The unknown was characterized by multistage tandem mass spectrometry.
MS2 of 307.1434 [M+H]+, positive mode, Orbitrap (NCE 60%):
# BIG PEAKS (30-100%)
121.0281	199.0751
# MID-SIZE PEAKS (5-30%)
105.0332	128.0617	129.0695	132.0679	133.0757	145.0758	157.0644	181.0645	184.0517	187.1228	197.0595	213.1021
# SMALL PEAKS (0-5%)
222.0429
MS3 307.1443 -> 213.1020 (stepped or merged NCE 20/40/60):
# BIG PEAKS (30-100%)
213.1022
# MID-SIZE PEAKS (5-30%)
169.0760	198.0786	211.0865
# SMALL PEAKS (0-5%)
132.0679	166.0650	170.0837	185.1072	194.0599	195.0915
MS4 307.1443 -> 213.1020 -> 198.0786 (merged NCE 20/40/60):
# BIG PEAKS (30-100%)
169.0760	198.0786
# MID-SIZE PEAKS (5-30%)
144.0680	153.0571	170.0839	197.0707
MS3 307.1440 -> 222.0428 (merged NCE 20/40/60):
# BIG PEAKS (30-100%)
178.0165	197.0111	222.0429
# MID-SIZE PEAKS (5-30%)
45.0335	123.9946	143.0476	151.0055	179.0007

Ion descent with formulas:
C19H19N2O2+ -(C6H6O)-> C13H13N2O+ -(CH3)-> C12H10N2O+
Top-ranked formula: C19H18N2O2
Any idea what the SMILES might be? Nc1ccccc1NC1=C2C(=O)c3ccccc3OC2CCC1
